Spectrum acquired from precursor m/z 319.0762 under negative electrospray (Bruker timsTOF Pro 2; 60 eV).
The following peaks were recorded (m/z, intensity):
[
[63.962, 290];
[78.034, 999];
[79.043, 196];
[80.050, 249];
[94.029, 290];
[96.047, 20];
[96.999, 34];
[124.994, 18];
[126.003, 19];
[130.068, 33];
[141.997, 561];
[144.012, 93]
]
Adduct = [M-H]-
Neutral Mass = 320.0831
Precursor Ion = C15H15N2O4S-
Fragments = 144.012 C5H6NO2S-, 141.997 C5H4NO2S-, 96.999 C4H3NS-, 94.029 C5H4NO-, 80.050 C5H6N-, 79.043 C5H5N-, 78.034 C5H4N-, 63.962 O2S-
Formula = C15H16N2O4S
Rdbe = 9
Groups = carboxylic acid, sulfonamide, benzene ring
Smiles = Cn1cc(S(=O)(=O)N2CCc3ccccc3C2)cc1C(=O)O
